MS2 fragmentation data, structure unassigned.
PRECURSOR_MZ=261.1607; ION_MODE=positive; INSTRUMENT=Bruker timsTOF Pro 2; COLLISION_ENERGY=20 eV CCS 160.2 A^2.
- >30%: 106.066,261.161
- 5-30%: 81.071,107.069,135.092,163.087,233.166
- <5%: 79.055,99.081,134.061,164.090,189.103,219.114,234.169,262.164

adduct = [M+H]+
formula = C15H20N2O2
smiles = c1ccc2c(c1)NC(=O)CN(C1CCOC(C)C1)C2
name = rac-4-[(2R,4R)-2-methyloxan-4-yl]-2,3,4,5-tetrahydro-1H-1,4-benzodiazepin-2-one
